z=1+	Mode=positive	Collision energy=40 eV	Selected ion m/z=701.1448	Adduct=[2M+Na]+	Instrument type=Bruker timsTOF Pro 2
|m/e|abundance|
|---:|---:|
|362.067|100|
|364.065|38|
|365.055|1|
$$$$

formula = C18H14ClN3O2
rdbe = 13
